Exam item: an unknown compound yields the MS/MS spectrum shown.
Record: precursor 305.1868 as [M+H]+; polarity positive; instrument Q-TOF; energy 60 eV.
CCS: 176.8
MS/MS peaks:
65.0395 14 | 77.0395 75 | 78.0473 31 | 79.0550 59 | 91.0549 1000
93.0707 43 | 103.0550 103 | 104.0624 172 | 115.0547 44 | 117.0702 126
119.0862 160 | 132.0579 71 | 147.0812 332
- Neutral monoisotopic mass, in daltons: 304.1787
- Annotate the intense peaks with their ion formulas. 147.0812 C10H11O+; 104.0624 C8H8+; 91.0549 C7H7+
- Looking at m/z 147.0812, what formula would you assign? C10H11O+
- Which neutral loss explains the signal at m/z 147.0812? C7H14N2O2
- what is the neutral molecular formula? C17H24N2O3
- Compute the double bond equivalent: 7
- List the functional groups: carboxylic acid, amide, tertiary amine, benzene ring
- Predicted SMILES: CC(C)c1ccc(C(=O)N2CCCN(CC(=O)O)CC2)cc1
- Name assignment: 2-{4-[4-(propan-2-yl)benzoyl]-1,4-diazepan-1-yl}acetic acid
